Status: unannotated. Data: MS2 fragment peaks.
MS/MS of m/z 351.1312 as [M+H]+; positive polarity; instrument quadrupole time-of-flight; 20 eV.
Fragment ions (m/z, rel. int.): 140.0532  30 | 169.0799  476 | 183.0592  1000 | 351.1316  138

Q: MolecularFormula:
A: C16H22N4OS2
Q: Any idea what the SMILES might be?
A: CCc1nc(CCNC(=O)N2CCC(c3nccs3)CC2)cs1
